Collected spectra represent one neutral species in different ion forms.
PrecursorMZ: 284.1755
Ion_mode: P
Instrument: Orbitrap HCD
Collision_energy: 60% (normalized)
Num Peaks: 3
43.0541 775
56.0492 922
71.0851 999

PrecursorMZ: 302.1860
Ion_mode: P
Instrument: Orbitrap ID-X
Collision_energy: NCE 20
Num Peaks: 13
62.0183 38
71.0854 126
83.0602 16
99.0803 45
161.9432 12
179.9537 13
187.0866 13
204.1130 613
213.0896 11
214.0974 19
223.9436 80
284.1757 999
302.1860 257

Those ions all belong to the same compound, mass 301.1788 from 284.1755 as [M+H-H2O]+; 301.1787 from 302.1860 as [M+H]+.
State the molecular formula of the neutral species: C17H23N3O2. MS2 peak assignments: from the [M+H-H2O]+ precursor, 71.0851 C5H11+; 56.0492 C3H6N+; 43.0541 C3H7+. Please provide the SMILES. c1cccc(-n2c(=O)c(NC(=O)C(C)CCC)c(C)n2C)c1.
